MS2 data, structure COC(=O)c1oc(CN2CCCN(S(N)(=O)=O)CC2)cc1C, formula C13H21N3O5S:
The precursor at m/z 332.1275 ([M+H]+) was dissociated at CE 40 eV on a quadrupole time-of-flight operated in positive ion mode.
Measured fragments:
strong (>30%): 125.060 [C7H9O2+] 153.055 [C8H9O3+]
medium (5-30%): 93.034 [C6H5O+] 97.065 [C6H9O+]
CCS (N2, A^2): 246.6
